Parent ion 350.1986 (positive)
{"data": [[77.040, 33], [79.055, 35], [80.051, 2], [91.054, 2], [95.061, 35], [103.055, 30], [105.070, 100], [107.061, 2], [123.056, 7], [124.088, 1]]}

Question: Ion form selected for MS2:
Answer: [M+H]+
Question: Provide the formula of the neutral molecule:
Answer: C20H23N5O
Question: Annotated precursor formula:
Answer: C20H24N5O+
Question: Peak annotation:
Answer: 105.070 C8H9+, 95.061 C5H7N2+, 79.055 C6H7+
Question: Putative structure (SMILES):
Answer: Cn1cc(CC(=O)N2CCc3c(ncn3CCc3ccccc3)C2)cn1
Question: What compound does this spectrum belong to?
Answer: 2-(1-methyl-1H-pyrazol-4-yl)-1-[1-(2-phenylethyl)-1H,4H,5H,6H,7H-imidazo[4,5-c]pyridin-5-yl]ethan-1-one
Question: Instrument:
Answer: Bruker timsTOF Pro 2
Question: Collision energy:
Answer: 60 eV
Question: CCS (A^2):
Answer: 180.1
